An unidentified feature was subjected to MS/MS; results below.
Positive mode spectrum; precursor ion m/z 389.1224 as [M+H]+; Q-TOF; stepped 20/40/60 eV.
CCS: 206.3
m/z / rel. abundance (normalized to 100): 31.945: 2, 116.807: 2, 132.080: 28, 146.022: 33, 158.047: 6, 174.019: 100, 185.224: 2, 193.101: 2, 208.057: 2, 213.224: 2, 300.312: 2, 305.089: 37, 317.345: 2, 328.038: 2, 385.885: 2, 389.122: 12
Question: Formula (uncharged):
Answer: C19H15F3N4O2
Question: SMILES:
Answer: Cc1nnc(C2Cc3ccccc3CN2C(=O)c2ccc(C(F)(F)F)nc2)o1
